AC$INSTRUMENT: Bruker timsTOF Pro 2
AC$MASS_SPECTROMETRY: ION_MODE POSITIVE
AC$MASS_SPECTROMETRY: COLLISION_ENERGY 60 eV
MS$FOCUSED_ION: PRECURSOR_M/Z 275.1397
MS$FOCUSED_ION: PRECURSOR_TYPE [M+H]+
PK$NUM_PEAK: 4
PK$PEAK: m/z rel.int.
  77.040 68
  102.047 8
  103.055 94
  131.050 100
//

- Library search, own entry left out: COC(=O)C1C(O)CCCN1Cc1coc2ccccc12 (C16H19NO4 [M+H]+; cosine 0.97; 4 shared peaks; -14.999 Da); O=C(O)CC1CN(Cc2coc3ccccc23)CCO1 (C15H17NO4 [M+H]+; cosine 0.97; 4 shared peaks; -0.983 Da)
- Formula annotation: C15H18N2O3
- What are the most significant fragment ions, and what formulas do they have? 131.050 C9H7O+, 103.055 C8H7+, 102.047 C8H6+, 77.040 C6H5+
- Indicative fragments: 77.040 = phenyl
- Please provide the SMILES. CC1OCCN(Cc2coc3ccccc23)C1C(N)=O
